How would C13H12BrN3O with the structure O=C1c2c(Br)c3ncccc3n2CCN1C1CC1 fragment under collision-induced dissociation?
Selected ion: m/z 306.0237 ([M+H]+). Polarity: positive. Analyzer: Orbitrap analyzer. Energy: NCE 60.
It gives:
# mz, INTENSITY
288.013, 45
222.987, 45
195.963, 44
170.071, 76
144.068, 100
143.060, 69
82.065, 65
